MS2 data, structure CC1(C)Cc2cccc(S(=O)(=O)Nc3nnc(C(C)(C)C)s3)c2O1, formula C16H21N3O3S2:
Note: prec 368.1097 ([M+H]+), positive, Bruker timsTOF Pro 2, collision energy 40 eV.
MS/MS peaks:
91.055(21) "C7H7+";
117.071(7) "C9H9+";
119.086(41) "C9H11+";
132.057(7);
135.081(6) "C9H11O+";
146.073(17);
147.081(24) "C10H11O+";
158.075(100) "C6H12N3S+";
163.076(9);
168.996(7) "C7H5O3S+";
193.032(18) "C10H9O2S+";
211.043(16) "C10H11O3S+"
